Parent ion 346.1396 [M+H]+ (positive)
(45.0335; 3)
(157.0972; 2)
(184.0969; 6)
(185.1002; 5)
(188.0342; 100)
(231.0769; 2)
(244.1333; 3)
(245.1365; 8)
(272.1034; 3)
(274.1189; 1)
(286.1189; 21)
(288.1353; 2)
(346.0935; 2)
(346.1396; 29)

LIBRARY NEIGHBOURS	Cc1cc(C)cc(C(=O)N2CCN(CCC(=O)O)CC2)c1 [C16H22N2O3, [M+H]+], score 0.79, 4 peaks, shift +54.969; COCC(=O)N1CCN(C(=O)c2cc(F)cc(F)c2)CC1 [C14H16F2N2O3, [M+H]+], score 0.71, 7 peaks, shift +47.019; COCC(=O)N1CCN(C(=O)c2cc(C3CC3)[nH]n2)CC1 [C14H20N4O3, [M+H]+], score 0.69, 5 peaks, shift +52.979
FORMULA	C17H19N3O5
FRAGMENTS	286.1189 C15H16N3O3+, 188.0342 C10H6NO3+, 45.0335 C2H5O+
RDBE	10
SMILES	COCC(=O)N1CCN(C(=O)c2ccc3c(c2)C(=O)N(C)C3=O)CC1
INSTRUMENT	Orbitrap ID-X
COLLISION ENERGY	NCE 20
